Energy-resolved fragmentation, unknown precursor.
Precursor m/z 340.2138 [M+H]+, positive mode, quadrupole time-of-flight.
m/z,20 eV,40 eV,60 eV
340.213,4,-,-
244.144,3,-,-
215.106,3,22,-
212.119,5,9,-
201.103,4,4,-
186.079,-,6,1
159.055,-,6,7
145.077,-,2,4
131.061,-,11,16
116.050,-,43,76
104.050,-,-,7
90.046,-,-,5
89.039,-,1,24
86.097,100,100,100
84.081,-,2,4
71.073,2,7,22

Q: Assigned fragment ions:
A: 215.106 C12H13N3O+, 131.061 C8H7N2+, 89.039 C7H5+, 86.097 C5H12N+, 71.073 C4H9N+
Q: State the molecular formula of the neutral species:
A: C19H25N5O
Q: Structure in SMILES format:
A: CCC(c1nc(-c2cccc(Cn3nc(C)cc3C)c2)no1)N(C)C
Q: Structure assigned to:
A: [(1R)-1-(3-{3-[(3,5-dimethyl-1H-pyrazol-1-yl)methyl]phenyl}-1,2,4-oxadiazol-5-yl)propyl]dimethylamine
